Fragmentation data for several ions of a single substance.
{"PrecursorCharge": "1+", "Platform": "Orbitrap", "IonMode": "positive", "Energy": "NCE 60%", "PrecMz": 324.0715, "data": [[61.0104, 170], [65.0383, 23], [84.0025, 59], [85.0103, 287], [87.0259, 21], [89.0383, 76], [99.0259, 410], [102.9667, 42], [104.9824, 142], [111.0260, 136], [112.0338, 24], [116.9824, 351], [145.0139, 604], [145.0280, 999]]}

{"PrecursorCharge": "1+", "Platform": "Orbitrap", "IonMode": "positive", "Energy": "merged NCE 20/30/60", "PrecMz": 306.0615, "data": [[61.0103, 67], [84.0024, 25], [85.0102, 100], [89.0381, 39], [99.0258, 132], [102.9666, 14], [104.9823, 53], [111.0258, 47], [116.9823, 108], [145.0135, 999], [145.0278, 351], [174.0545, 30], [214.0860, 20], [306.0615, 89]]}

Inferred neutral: 323.0642 from 324.0715 as [M+H]+; 323.0648 from 306.0615 as [M+H-H2O]+
Q: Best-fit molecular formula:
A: C15H17NO3S2
Q: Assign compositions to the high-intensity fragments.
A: from the [M+H]+ precursor, 145.0280 C9H5O2+; 145.0139 C6H9S2+; 116.9824 C4H5S2+; 99.0259 C5H7S+; 85.0103 C4H5S+
Q: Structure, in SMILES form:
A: O=C(NCC1(O)CSCCSC1)c1cc2ccccc2o1
